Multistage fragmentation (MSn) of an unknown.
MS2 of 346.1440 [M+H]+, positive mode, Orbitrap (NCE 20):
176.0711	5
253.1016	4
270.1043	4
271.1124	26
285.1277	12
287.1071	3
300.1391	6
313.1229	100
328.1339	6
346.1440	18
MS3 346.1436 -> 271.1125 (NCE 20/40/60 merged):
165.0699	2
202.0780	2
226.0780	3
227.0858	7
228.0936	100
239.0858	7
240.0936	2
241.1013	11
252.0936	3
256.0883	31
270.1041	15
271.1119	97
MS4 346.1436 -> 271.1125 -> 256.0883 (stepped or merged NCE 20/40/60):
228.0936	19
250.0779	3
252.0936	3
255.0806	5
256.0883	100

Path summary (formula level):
C22H20NO3+ -(C2H5NO2)-> C20H15O+ -(CH3)-> C19H12O+
What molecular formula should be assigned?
C22H19NO3
Output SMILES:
COc1ccc(C=CC(=O)NO)c(-c2ccc(-c3ccccc3)cc2)c1
Name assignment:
HDAC8-IN-1
